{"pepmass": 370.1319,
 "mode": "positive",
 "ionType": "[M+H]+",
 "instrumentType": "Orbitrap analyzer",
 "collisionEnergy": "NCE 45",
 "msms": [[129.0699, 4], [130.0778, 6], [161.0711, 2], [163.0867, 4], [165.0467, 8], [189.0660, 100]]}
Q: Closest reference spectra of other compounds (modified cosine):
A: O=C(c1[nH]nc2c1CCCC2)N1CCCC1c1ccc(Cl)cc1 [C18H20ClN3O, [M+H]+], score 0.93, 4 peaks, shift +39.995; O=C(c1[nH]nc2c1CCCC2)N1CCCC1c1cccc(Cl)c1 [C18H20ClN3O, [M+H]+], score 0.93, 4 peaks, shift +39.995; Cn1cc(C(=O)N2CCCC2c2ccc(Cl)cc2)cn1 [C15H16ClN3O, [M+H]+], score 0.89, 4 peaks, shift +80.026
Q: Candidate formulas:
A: C20H20ClN3O2 (+0.6 ppm), C18H25ClNO3P (-3.9 ppm), C10H21ClFN9OS (-4.4 ppm); 46 CHNOPSFCl formulas within 5 ppm
Q: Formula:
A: C20H20ClN3O2
Q: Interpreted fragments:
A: 189.0660 C10H9N2O2+; 165.0467 C10H10Cl+; 163.0867 C9H11N2O+; 130.0778 C10H10+; 129.0699 C10H9+
Q: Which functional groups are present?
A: amide, urea, benzene ring, pyrrolidine, aryl chloride
Q: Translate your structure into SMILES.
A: O=C1NCCN1c1ccc(C(=O)N2CCCC2c2cccc(Cl)c2)cc1
